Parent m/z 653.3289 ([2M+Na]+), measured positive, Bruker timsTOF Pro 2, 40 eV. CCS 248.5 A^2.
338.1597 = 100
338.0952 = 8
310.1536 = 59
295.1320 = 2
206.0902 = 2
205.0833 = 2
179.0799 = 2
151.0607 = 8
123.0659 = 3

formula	C16H21N5O2
smiles	Cc1ccccc1Cc1nnn(CC(=O)NCC2CCCO2)n1
